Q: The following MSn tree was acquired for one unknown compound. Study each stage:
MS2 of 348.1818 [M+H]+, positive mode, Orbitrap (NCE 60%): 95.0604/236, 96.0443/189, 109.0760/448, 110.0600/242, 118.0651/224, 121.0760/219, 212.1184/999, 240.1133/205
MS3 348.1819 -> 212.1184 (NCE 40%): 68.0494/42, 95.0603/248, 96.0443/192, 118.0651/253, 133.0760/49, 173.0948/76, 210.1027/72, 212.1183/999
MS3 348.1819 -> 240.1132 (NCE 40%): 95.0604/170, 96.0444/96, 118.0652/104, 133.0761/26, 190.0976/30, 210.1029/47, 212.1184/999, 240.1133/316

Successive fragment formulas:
C20H22N5O+ -(C7H8N2O)-> C13H14N3+
C20H22N5O+ -(C6H8N2)-> C14H14N3O+
1. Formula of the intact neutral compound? C20H21N5O
2. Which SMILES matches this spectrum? Cc1cccc(-c2nnc3n2CC(C(=O)Nc2cc(C)ccn2)CC3)c1
